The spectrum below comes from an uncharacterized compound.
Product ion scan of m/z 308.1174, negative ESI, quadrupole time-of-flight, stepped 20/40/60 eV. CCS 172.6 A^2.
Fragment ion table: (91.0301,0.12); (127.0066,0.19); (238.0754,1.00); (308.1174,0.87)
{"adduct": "[M-H]-", "precursor_ion": "C15H19ClN3O2-", "formula": "C15H20ClN3O2", "smiles": "CCCC(=O)N1CCCCC1C(=O)Nc1ncccc1Cl"}
